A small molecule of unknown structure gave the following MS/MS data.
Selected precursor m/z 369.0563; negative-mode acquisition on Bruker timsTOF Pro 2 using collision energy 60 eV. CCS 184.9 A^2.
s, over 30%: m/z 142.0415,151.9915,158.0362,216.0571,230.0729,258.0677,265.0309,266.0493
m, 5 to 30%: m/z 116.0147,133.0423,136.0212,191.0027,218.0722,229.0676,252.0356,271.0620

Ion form [M-H]-; neutral M computed as 369.0563 + 1.0073 = 370.0636.
Taking C18H12ClFN4O2 from the 169 candidates at 10 ppm (+0.8 ppm error, RDBE 14).
Can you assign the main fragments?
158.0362 C8H4N3O-, loss of C10H7ClFNO
142.0415 C8H4N3-, loss of C10H7ClFNO2
Hit: N-(1H-1,3-benzodiazol-2-yl)-3-(2-chloro-6-fluorophenyl)-5-methyl-1,2-oxazole-4-carboxamide, C18H12ClFN4O2, Cc1onc(-c2c(F)cccc2Cl)c1C(=O)Nc1nc2ccccc2[nH]1
